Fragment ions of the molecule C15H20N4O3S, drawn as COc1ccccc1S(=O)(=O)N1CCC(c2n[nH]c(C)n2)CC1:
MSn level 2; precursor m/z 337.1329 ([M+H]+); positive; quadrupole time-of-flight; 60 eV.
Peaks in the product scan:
77.039; 45 = C6H5+ | 82.066; 17 = C5H8N+ | 84.056; 19 = C3H6N3+ | 110.072; 100 = C5H8N3+ | 121.064; 12 | 124.088; 16 = C6H10N3+ | 138.090; 10 | 151.098; 16 = C7H11N4+
